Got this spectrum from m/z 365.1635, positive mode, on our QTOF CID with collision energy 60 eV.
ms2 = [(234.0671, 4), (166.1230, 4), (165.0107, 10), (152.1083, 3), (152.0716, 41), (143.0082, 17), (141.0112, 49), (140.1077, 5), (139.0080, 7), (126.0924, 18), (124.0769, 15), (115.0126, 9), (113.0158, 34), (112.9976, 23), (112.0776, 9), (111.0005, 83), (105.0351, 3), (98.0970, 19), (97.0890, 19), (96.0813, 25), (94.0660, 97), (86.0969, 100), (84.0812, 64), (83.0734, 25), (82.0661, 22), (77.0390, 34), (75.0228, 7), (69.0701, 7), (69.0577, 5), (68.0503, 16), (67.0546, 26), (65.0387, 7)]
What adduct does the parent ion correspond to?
[M+H]+
Which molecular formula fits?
C19H25ClN2O3
What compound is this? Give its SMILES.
O=C(COc1ccc(Cl)cc1)N1CCC(C(=O)N2CCCCC2)CC1
Library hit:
2-(4-chlorophenoxy)-1-[4-(piperidine-1-carbonyl)piperidin-1-yl]ethan-1-one
